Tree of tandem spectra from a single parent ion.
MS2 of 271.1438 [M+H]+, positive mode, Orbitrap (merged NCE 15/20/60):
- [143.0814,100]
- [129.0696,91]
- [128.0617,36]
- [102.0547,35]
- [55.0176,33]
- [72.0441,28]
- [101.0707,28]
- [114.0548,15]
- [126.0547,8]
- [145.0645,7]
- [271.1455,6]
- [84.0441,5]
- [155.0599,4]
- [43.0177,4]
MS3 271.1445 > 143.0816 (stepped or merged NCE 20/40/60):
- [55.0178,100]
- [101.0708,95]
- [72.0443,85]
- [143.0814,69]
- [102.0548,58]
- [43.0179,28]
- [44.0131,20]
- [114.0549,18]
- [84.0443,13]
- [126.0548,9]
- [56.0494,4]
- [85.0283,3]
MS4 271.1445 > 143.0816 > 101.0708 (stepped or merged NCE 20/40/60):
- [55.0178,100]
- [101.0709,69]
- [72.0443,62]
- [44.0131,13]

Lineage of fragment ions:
C16H19N2O2+ -(C10H8)-> C6H11N2O2+ -(C2H2O)-> C4H9N2O+
FORMULA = C16H18N2O2
SMILES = CC(=O)N1CC(C(=O)N2C3CCC2c2ccccc23)C1
